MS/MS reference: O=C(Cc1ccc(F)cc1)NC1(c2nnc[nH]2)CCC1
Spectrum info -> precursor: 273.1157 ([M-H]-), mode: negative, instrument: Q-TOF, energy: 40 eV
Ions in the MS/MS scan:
strong (>30%): 137.084 [C6H9N4-] 109.052 [C4H5N4-]
medium (5-30%): 120.057 [C6H6N3-] 68.026 [C2H2N3-]
CCS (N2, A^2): 167.2
